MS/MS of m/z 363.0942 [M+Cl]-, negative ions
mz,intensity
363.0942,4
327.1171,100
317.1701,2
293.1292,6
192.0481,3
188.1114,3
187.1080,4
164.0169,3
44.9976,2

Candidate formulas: C12H19F3N2O5 (+0.6 ppm), C18H20N2O2S (+0.8 ppm), C11H20N8S2 (-1.3 ppm); 30 CHNOPSFCl formulas within 5 ppm
Molecular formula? C18H20N2O2S
Which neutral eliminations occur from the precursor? ClH (hydrogen chloride) to 327.1171
Predicted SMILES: Cc1ccc(NC(=O)CSCC(=O)Nc2ccccc2)c(C)c1
Which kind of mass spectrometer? Orbitrap ID-X
Energy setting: NCE 15%
